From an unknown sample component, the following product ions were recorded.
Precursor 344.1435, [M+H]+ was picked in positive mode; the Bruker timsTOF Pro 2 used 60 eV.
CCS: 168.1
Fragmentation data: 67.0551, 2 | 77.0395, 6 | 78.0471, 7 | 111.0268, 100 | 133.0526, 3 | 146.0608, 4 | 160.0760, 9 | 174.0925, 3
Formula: C18H21N3O2S
Smiles: C1C2CC(CN1C(=O)NCc1cc(C)cs1)c1cccc(=O)n1C2
